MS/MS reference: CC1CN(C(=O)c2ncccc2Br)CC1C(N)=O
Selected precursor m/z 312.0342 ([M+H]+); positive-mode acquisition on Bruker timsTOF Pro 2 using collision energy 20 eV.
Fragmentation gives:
BIG PEAKS, over 30% | 183.9397 [C6H3BrNO+] 215.0821 [C12H11N2O2+] 295.0081 [C12H12BrN2O2+] 312.0351 [C12H15BrN3O2+]
MID-SIZE PEAKS, 5 to 30% | 155.9448 [C5H3BrN+] 201.9505
SMALL PEAKS, up to 5% | 111.0923 [C6H11N2+]
